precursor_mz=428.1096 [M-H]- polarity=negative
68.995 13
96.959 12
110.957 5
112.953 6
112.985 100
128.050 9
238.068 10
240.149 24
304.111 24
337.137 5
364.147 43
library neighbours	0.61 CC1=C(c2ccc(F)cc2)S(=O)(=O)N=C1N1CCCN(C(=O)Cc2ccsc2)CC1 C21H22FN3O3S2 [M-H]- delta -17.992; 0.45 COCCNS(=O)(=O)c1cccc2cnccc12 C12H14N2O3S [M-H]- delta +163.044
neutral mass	429.1181
formula	C21H23N3O3S2
name	1-[4-(4-METHYL-1,1-DIOXIDO-5-PHENYL-3-ISOTHIAZOLYL)-1,4-DIAZEPAN-1-YL]-2-(2-THIENYL)ETHANONE
smiles	CC1=C(c2ccccc2)S(=O)(=O)N=C1N1CCCN(C(=O)Cc2cccs2)CC1
instrument	Orbitrap ID-X
collision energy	NCE 20
